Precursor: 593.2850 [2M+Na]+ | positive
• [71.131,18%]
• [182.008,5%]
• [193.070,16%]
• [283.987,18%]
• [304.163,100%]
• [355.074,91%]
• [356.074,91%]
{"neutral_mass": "285.1477", "formula": "C16H19N3O2", "rdbe": "9", "instrument": "Bruker timsTOF Pro 2", "collision_energy": "40 eV", "ccs": "288.4"}
